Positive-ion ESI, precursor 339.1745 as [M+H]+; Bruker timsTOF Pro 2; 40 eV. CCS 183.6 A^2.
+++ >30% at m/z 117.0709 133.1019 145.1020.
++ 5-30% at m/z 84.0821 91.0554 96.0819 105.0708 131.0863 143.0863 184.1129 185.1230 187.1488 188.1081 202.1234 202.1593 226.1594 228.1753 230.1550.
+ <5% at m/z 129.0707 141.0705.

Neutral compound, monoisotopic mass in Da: 338.1664. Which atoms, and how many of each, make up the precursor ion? C17H27N2O3S+. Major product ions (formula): 145.1020 C11H13+; 133.1019 C10H13+; 117.0709 C9H9+. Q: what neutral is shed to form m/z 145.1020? C6H14N2O3S. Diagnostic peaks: 91.0554 = benzyl/tropylium, 84.0821 = tetrahydropyridinium (piperidine type). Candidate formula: C17H26N2O3S. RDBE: 6. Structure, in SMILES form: CNS(=O)(=O)CC(=O)N1CCCCC1c1ccc(C(C)C)cc1.
